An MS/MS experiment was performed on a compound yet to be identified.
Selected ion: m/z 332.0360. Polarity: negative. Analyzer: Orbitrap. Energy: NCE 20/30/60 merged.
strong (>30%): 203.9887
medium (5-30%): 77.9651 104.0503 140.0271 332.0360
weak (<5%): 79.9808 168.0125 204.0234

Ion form [M-H]-; neutral M computed as 332.0360 + 1.0073 = 333.0433.
Got 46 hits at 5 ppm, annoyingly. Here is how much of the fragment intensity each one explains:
C11H12FN3O6S +0.6 ppm, 100%
C12H16NO6PS -1.0 ppm, 100%
C13H16ClNO5S -1.5 ppm, 100%
C8H13F2N3O7S -2.9 ppm, 100%
C14H11N3O5S +4.0 ppm, 100%
C13H16ClNO5S and C14H11N3O5S tie on the fragments. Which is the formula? C13H16ClNO5S (-1.5 ppm, RDBE 6).
Assigned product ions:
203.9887 C7H7ClNO2S-, loss of C6H8O3
77.9651 NO2S-, loss of C13H15ClO3
Fragment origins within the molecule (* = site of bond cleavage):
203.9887 *NS(=O)(=O)c1cc(C)ccc1Cl
77.9651 *NS(*)(=O)=O
Result: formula C13H16ClNO5S, SMILES Cc1ccc(Cl)c(S(=O)(=O)NC2(CC(=O)O)CCOC2)c1
